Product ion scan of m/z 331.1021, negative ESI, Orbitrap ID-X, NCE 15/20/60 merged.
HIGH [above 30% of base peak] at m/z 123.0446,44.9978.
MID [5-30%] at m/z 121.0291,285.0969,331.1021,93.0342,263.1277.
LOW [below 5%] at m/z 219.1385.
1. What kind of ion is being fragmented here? [M+HCOO]-
2. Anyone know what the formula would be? C13H18O7
3. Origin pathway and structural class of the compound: Shikimates and Phenylpropanoids > Phenolic acids (C6-C1)
4. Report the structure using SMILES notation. OCc1ccccc1OC1OC(CO)C(O)C(O)C1O
5. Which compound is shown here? salicin
